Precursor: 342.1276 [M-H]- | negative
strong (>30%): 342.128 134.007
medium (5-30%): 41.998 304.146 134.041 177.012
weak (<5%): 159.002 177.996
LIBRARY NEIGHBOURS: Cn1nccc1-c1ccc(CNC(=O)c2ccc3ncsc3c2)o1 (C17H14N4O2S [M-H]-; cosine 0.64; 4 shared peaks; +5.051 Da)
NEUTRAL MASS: 343.1354
FORMULA: C18H21N3O2S
RDBE: 10
NAME: N-(1-cyclohexyl-5-oxopyrrolidin-3-yl)thieno[3,2-b]pyridine-6-carboxamide
SMILES: O=C(NC1CC(=O)N(C2CCCCC2)C1)c1cnc2ccsc2c1
INSTRUMENT: Orbitrap ID-X
COLLISION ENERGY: NCE 20/45/60 merged
